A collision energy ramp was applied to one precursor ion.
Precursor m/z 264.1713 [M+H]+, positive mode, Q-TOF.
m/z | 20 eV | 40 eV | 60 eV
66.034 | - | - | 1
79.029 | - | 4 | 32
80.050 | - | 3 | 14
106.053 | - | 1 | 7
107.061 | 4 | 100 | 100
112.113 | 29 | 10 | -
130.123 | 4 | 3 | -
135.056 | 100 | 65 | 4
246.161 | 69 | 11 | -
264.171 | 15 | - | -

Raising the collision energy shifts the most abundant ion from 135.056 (C7H7N2O+) to 107.061 (C6H7N2+).
Top-ranked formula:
C14H21N3O2
Compound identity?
1-[2-(hydroxymethyl)azepan-1-yl]-3-(pyrazin-2-yl)propan-1-one
SMILES:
O=C(CCc1cnccn1)N1CCCCCC1CO
